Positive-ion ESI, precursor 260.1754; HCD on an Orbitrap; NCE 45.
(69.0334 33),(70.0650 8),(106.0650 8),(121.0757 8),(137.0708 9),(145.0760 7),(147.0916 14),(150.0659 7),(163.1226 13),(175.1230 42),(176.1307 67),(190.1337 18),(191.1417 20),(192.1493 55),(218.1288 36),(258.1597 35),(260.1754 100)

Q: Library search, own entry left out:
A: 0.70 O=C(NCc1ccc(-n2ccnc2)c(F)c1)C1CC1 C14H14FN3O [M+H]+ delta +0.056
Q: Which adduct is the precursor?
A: [M+H]+
Q: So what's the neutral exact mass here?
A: 259.1685
Q: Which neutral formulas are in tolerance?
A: C15H21N3O (-1.3 ppm), C10H21F4N3 (+3.7 ppm), C8H18FN9 (+4.6 ppm)
Q: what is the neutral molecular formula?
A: C15H21N3O
Q: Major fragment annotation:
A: 192.1493 C11H18N3+; 176.1307 C11H16N2+; 175.1230 C11H15N2+
Q: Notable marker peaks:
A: 70.0650 = pyrrolinium (proline/pyrrolidine immonium)
Q: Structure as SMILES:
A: C1CC1C(=O)NCc1cc(C)nc(N2CCCC2)c1
